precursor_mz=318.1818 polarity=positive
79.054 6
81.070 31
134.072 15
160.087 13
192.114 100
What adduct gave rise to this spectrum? [M+H]+
Formulas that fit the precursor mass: C17H23N3O3 (+1.8 ppm), C17H23F4N (-6.7 ppm), C17H26ClF2N (+7.4 ppm); 22 CHNOPSFCl formulas within 10 ppm
Best-fit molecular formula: C17H23N3O3
Major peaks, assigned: 192.114 C10H14N3O+, 134.072 C7H8N3+, 81.070 C6H9+
Which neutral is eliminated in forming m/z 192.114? C7H10O2
Can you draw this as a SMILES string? COCCn1c(NC(=O)C2CCC(O)CC2)nc2ccccc21
Instrument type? Bruker timsTOF Pro 2
CE: 40 eV
CCS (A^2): 177.3
